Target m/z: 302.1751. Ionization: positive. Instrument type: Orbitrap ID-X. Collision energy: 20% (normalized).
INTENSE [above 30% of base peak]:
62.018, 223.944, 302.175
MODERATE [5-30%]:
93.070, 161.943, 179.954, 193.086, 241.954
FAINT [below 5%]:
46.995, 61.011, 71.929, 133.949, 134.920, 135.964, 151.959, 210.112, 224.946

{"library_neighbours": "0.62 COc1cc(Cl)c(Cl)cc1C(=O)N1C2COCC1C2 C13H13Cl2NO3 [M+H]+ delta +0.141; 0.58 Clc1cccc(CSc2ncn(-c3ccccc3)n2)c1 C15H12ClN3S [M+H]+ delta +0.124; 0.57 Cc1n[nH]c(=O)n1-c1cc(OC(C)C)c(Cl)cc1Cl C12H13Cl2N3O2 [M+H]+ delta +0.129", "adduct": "[M+H]+", "formula": "C18H23NO3", "fragments": "193.086 C11H13O3+, 93.070 C7H9+", "smiles": "CCOc1ccc(C(=O)N2C3C=CCC2CC3)cc1OCC"}
